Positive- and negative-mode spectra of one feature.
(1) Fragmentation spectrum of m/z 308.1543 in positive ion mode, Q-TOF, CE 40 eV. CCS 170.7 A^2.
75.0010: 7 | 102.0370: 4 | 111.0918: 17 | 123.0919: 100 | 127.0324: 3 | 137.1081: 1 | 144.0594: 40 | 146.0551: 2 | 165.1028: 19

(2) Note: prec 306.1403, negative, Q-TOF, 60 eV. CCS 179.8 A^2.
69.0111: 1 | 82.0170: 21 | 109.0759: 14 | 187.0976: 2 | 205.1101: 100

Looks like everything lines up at 307.1470 from 308.1543 as [M+H]+; 307.1476 from 306.1403 as [M-H]- neutral.
What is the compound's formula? C14H21N5OS
Label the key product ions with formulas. from the [M+H]+ precursor, 165.1028 C9H13N2O+; 144.0594 C5H10N3S+; 127.0324 C5H7N2S+; 123.0919 C7H11N2+; 111.0918 C6H11N2+
Assigned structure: CCCc1nnc(NC(=O)CCc2c(C)nn(C)c2C)s1
